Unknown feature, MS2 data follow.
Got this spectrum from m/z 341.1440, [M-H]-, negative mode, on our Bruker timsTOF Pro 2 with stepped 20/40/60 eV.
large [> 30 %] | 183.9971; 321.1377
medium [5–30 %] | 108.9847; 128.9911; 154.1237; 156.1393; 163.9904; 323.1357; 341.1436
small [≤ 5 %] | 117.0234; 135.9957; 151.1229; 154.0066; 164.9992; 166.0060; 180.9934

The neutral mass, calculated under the [M-H]- assumption, is 341.1440 + 1.0073 = 342.1513 Da.
Mass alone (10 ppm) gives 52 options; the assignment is C17H24ClFN2O2, error +0.7 ppm, RDBE 6.
Taking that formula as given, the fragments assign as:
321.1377 C17H22ClN2O2-, loss of hydrogen fluoride (FH)
183.9971 C8H4ClFNO-, loss of C9H19NO
163.9904 C8H3ClNO-, loss of C9H20FNO
156.1393 C9H18NO-, loss of C8H5ClFNO
154.1237 C9H16NO-, loss of C8H7ClFNO
128.9911 C6H3ClF-, loss of C11H20N2O2
108.9847 C6H2Cl-, loss of C11H21FN2O2
Putative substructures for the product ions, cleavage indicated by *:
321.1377 *c1cc(Cl)ccc1CNC(=O)N1CCCC(CO)(C(C)C)C1
183.9971 *C(=O)NCc1ccc(Cl)cc1F
163.9904 *C(=O)NCc1ccc(Cl)cc1*
156.1393 *N1CCCC(CO)(C(C)C)C1
Formula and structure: C17H24ClFN2O2; CC(C)C1(CO)CCCN(C(=O)NCc2ccc(Cl)cc2F)C1
